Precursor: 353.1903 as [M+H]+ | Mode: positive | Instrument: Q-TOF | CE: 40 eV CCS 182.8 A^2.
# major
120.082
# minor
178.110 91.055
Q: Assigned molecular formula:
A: C18H28N2O3S
Q: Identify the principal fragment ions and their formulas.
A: 120.082 C8H10N+
Q: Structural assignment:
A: Cc1ccccc1N(CC(=O)N(C)C1CCCCCC1)S(C)(=O)=O
